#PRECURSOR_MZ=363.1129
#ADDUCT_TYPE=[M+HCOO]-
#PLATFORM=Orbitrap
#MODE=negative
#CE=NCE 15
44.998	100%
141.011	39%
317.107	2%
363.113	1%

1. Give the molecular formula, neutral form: C17H19ClN2O2
2. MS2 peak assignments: 141.011 C7H6ClO-
3. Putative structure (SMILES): Cc1cc(Cl)ccc1OCCCC(=O)NCc1cccnc1
4. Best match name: 4-(4-chloro-2-methylphenoxy)-N-(pyridin-3-ylmethyl)butanamide
